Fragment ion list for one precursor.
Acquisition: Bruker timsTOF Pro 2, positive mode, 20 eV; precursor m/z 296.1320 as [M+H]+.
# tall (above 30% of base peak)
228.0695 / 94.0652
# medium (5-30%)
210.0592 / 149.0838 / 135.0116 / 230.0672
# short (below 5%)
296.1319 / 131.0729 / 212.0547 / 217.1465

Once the [M+H]+ adduct is accounted for, M = 296.1320 - 1.0073 = 295.1247 Da.
Filtering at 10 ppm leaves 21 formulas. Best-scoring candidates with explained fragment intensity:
C13H15F2N5O +0.9 ppm, 95%
C15H21NO3S +1.7 ppm, 96%
C16H14FN5 +4.7 ppm, 95%
C15H18FNO4 +9.3 ppm, 96%
Explained-intensity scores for C15H21NO3S and C15H18FNO4 are indistinguishable; the molecular formula is C15H21NO3S (+1.7 ppm, RDBE 6).
So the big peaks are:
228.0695 C10H14NO3S+, loss of C5H8
210.0592 C10H12NO2S+, loss of C5H10O
149.0838 C9H11NO+, loss of C6H11O2S
135.0116 C4H7O3S+, loss of C11H15N
94.0652 C6H8N+, loss of C9H14O3S
Putative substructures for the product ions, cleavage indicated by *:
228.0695 *N(C(=O)C(C)S(C)(=O)=O)c1ccccc1
149.0838 *C(C)C(=O)N(*)c1ccccc1
135.0116 *C(=O)C(C)S(C)(=O)=O
94.0652 *N(*)c1ccccc1
Structure: CC(C(=O)N(c1ccccc1)C1CCCC1)S(C)(=O)=O (C15H21NO3S).
